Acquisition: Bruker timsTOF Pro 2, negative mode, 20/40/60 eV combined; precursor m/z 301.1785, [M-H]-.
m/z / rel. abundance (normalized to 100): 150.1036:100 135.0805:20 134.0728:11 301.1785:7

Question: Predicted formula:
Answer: C15H22N6O
Question: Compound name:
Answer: 1-(2-tert-butylpyrimidin-5-yl)-3-[1-(1-methyl-1H-pyrazol-4-yl)ethyl]urea
Question: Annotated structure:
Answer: CC(NC(=O)Nc1cnc(C(C)(C)C)nc1)c1cnn(C)c1
